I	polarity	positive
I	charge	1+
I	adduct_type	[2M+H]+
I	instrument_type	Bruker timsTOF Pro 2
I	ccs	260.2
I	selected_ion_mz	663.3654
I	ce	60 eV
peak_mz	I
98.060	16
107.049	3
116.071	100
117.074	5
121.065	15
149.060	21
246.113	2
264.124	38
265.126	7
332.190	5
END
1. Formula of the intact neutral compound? C19H25NO4
2. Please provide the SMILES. O=C(O)C1CCN(C(=O)CCc2cccc(OC3CCCC3)c2)C1
